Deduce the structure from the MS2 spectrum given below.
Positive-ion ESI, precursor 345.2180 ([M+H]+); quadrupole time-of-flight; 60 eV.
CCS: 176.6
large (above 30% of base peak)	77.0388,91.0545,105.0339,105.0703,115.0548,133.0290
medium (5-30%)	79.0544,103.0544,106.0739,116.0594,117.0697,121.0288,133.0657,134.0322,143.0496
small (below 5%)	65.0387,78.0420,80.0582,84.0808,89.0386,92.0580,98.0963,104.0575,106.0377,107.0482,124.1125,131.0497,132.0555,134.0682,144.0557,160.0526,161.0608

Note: [M+H]+ assumed; M = 345.2180 - 1.0073 = 344.2107 Da.
Searched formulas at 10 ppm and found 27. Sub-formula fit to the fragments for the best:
C13H28N8OS +0.1 ppm, 67%
C20H28N2O3 +2.1 ppm, 93%
C25H28O -9.6 ppm, 73%
C16H24N8O +9.9 ppm, 76%
Second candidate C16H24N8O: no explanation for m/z 161.0608. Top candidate C20H28N2O3: C10H9O2+.
The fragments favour C20H28N2O3 (+2.1 ppm; RDBE 8).
Fragment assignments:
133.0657 C9H9O+, loss of C11H20N2O2
133.0290 C8H5O2+, loss of C12H24N2O
115.0548 C9H7+, loss of C11H22N2O3
105.0703 C8H9+, loss of C12H20N2O3
105.0339 C7H5O+, loss of C13H24N2O2; benzoyl
103.0544 C8H7+, loss of C12H22N2O3
91.0545 C7H7+, loss of C13H22N2O3
79.0544 C6H7+, loss of C14H22N2O3
77.0388 C6H5+, loss of C14H24N2O3; phenyl
Rough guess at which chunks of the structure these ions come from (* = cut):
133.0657 *c1ccccc1OC1CC1
105.0339 *C(=O)c1ccccc1*
79.0544 *c1ccccc1*
77.0388 *c1ccccc1*
Our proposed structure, C1CN(C(=O)c2ccccc2OC2CC2)CCC1N1CCOC(C)C1, matches the formula C20H28N2O3.
